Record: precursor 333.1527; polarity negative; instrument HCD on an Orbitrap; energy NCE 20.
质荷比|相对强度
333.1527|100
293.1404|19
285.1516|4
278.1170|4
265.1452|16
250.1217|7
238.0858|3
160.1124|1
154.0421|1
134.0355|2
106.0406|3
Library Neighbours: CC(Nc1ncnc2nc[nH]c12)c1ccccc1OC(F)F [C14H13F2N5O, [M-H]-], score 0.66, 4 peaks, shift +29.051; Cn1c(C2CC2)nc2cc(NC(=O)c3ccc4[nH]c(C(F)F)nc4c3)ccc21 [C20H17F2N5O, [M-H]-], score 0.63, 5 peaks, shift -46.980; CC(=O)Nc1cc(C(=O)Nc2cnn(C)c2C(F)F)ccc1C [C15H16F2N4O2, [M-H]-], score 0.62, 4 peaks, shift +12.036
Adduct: [M-H]-
Formula: C17H20F2N4O
Fragments: 293.1404 C17H17N4O-; 285.1516 C16H18FN4-; 278.1170 C16H14N4O-; 265.1452 C16H17N4-
Smiles: Cn1ncc(NC(=O)N2CC(C)(C)C2c2ccccc2)c1C(F)F
